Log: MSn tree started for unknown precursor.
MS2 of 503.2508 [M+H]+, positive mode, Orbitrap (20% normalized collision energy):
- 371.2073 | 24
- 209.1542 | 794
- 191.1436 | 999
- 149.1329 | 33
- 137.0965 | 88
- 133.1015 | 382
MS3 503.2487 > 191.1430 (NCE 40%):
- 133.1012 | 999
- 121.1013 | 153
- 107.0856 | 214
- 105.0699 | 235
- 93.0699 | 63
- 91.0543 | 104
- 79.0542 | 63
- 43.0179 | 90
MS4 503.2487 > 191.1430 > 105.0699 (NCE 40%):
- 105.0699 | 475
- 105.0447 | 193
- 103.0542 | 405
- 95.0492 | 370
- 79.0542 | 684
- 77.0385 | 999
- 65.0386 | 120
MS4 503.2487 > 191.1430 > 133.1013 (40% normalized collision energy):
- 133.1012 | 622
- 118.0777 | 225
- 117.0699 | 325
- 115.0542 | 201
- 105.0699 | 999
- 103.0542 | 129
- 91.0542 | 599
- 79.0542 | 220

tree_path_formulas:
C24H39O11+ -(C11H20O10)-> C13H19O+ -(C5H10O)-> C8H9+
C24H39O11+ -(C11H20O10)-> C13H19O+ -(C3H6O)-> C10H13+
What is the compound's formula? C24H38O11. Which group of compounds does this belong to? Fatty Acyls / Fatty acyl glycosides. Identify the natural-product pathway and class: Terpenoids > Apocarotenoids. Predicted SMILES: CC1=CC(=O)CC(C)(C)C1C=CC(C)OC1OC(COC2OCC(O)C(O)C2O)C(O)C(O)C1O. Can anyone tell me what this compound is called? Eriojaposide A. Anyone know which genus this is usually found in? Eriobotrya.
